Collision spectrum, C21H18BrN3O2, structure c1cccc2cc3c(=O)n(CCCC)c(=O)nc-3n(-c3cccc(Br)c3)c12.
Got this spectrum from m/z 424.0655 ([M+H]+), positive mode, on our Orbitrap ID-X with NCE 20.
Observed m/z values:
- [245.0591,77]
- [246.0618,104]
- [368.0032,21] [C17H11BrN3O2+]
- [424.0658,1000] [C21H19BrN3O2+]
